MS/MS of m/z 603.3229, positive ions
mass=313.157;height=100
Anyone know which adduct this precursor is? [2M+Na]+. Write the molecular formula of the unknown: C13H26N2O3S. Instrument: Bruker timsTOF Pro 2. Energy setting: stepped 20/40/60 eV. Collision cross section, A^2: 238.3.
